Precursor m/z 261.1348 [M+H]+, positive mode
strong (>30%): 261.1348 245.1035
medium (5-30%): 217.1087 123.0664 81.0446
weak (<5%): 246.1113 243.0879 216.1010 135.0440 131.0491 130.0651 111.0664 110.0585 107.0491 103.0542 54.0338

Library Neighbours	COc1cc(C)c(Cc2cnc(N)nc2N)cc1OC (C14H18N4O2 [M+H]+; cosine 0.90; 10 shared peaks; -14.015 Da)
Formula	C13H16N4O2
Fragments	245.1035 C12H13N4O2+, 217.1087 C11H13N4O+, 123.0664 C5H7N4+
Class	Benzene and substituted derivatives / Methoxybenzenes
Name	Diaveridine
Smiles	COc1ccc(Cc2cnc(N)nc2N)cc1OC
Instrument	Orbitrap ID-X, MSn scans merged into one pseudo-MS2
Collision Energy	NCE 15/20/40/45/60 merged
